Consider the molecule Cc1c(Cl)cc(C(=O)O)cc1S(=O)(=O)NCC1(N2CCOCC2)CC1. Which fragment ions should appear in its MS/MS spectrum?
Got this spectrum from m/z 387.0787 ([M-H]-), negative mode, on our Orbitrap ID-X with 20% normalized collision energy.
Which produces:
Tall (above 30% of base peak): 219.080, 343.088 [C15H20ClN2O3S-], 387.078 [C16H20ClN2O5S-]
Medium (5-30%): 141.011 [C7H6ClO-]
Short (below 5%): 187.970 [C7H5ClO2S-], 188.978 [C7H6ClO2S-]
